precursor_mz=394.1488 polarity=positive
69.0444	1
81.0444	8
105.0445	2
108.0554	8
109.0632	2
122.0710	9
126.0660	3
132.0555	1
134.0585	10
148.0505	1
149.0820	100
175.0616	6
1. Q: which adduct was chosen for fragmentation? [M+H]+
2. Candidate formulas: C19H22F2N3O2P (-0.6 ppm), C18H18F3N5O2 (+0.7 ppm), C12H24Cl2F3N7 (-1.8 ppm), C13H19ClF3N9 (+2.8 ppm); 62 CHNOPSFCl formulas within 5 ppm
3. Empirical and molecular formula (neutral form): C18H18F3N5O2
4. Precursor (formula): C18H19F3N5O2+
5. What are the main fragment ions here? 175.0616 C8H7N4O+, 149.0820 C7H9N4+, 134.0585 C6H6N4+
6. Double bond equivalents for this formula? 11
7. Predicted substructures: urea; benzene ring; pyrazole; pyrimidine; trifluoromethyl
8. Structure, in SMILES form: Cc1cc2nccc(NC(=O)NCc3ccc(COCC(F)(F)F)cc3)n2n1
9. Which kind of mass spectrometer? Orbitrap ID-X
10. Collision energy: NCE 15/20/60 merged
